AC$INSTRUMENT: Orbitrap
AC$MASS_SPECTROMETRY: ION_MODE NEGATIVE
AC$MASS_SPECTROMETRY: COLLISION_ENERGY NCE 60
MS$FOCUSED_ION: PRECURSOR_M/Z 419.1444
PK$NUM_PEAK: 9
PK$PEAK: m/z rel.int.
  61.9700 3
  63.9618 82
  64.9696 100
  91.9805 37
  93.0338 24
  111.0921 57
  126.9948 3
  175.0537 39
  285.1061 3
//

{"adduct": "[M-H]-", "neutral_mass": "420.1519", "precursor_ion": "C21H24FN2O4S-", "fragments": "91.9805 CH2NO2S-, 64.9696 HO2S-, 63.9618 O2S-, 61.9700 NOS-", "formula": "C21H25FN2O4S", "rdbe": "10", "groups": "amide; sulfonamide; benzene ring; piperidine; aryl fluoride", "smiles": "O=C(COc1ccccc1)N1CCC(CNS(=O)(=O)Cc2cccc(F)c2)CC1"}
